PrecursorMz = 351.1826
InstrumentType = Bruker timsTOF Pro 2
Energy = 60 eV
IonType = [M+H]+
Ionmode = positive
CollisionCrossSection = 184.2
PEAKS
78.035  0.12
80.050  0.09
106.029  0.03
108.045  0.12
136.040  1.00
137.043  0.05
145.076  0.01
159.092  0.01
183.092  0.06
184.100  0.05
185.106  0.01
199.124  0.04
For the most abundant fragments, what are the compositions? 136.040 C7H6NO2+, 108.045 C6H6NO+, 78.035 C5H4N+. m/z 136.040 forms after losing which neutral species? C13H17N3. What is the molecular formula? C20H22N4O2. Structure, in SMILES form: Cc1ccc2[nH]c(C3CCCN(C(=O)c4cccn(C)c4=O)C3)nc2c1.
